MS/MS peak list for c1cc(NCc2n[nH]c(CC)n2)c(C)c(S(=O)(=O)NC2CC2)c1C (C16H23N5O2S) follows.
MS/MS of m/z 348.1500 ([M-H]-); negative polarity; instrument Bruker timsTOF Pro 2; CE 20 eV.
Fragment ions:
STRONG (> 30 %)	239.0862 [C11H15N2O2S-]; 348.1507 [C16H22N5O2S-]
MEDIUM (5–30 %)	284.1883; 228.1378
WEAK (≤ 5 %)	175.1240; 251.0845 [C12H15N2O2S-]; 106.0666
CCS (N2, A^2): 178.6
